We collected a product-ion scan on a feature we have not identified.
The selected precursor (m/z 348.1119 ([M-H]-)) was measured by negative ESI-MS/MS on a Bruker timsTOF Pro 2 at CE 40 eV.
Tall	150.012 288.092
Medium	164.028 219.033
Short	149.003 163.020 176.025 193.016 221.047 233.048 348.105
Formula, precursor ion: C17H19ClN3O3-
Base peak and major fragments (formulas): 288.092 C15H15ClN3O-; 219.033 C11H8ClN2O-; 193.016 C9H6ClN2O-; 150.012 C8H5ClN-
The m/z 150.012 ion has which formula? C8H5ClN-
Which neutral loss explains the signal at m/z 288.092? C2H4O2
Elemental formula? C17H20ClN3O3
Which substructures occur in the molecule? ester; amide; methoxy; tertiary amine; benzene ring; indole; aryl chloride
Identify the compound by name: methyl 2-[4-(6-chloro-1H-indole-2-carbonyl)-1,4-diazepan-1-yl]acetate
Enter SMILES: COC(=O)CN1CCCN(C(=O)c2cc3ccc(Cl)cc3[nH]2)CC1
